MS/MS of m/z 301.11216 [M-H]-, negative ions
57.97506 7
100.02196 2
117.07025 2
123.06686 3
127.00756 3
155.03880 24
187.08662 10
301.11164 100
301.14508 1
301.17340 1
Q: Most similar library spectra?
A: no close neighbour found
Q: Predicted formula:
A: C15H18N4OS
Q: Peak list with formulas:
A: 155.03880 C5H7N4S-; 123.06686 C5H7N4-
Q: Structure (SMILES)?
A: CCC(C(=O)Nc1nnc2n1CCCS2)c1ccccc1
Q: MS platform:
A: Orbitrap ID-X
Q: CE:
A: NCE 20/45/60 merged
